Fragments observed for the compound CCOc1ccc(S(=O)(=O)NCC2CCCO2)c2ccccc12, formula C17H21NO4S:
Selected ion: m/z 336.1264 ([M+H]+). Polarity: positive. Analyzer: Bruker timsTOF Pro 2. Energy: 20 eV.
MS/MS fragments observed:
84.0808	119	C5H10N+
159.0450	91
171.0813	591	C12H11O+
187.0764	541
218.1290	63
235.0432	999	C12H11O3S+
237.0421	89
336.1262	54	C17H22NO4S+
Ion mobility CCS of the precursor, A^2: 176.7
